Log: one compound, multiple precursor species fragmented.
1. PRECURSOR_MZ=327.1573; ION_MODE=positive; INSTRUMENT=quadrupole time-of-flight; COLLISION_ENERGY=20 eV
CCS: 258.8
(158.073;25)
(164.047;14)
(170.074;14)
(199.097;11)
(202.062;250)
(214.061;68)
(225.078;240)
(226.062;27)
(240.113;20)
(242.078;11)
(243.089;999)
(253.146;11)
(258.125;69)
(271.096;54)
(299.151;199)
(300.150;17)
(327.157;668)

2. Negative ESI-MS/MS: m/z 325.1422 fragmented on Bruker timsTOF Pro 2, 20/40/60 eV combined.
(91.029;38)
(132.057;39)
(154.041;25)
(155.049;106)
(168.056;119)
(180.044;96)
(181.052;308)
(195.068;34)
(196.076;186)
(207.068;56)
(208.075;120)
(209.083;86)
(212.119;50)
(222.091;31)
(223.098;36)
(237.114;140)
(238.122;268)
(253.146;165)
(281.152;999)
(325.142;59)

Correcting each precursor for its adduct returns 326.1500 from 327.1573 as [M+H]+, 326.1495 from 325.1422 as [M-H]-.
- So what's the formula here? C16H18N6O2
- Label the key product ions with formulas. from the [M-H]- precursor, 281.152 C15H17N6-, 212.119 C13H14N3-, 168.056 C10H6N3-, 91.029 C5H3N2-
- Proposed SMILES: CCC(C)n1ncc2c(C(=O)O)cc(C=Cc3cn(C)nn3)nc21
